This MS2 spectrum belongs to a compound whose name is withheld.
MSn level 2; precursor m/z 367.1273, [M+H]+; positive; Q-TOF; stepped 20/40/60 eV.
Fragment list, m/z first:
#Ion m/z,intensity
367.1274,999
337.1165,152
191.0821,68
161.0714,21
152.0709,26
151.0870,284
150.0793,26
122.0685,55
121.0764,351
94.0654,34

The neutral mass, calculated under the [M+H]+ assumption, is 367.1273 - 1.0073 = 366.1200 Da.
Elemental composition C18H17F3N2O3 (+2.4 ppm, RDBE 10), picked from 118 formulas within 10 ppm.
So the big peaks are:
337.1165 C17H16F3N2O2+, loss of formaldehyde (CH2O)
151.0870 C8H11N2O+, loss of C10H7F3O2
121.0764 C7H9N2+, loss of C11H9F3O3
94.0654 C6H8N+, loss of C12H10F3NO3
Each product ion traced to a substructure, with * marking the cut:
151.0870 *Nc1cnc2c(c1)COCC2
Identity: N-{5H,7H,8H-pyrano[4,3-b]pyridin-3-yl}-3-[2-(trifluoromethoxy)phenyl]propanamide, C18H17F3N2O3, structure c1c(NC(=O)CCc2ccccc2OC(F)(F)F)cnc2c1COCC2.
